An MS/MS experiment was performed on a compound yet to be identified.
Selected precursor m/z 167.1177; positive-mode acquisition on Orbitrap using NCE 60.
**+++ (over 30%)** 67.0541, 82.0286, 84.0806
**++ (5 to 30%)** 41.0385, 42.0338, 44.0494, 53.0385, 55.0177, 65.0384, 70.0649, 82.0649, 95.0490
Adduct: [M+H]+
Precursor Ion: C9H15N2O+
Diagnostic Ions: 70.0649 = pyrrolinium (proline/pyrrolidine immonium)
Formula: C9H14N2O
Rdbe: 4
Smiles: Cc1cc(C2CCCN2C)on1
